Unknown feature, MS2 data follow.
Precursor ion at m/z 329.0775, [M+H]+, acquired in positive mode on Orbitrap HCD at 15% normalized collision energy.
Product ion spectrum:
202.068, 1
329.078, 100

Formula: C17H16N2OS2
Groups: amide, benzene ring, thiophene, thiazole
Smiles: Cc1ccccc1-c1nc(C)c(CNC(=O)c2ccsc2)s1
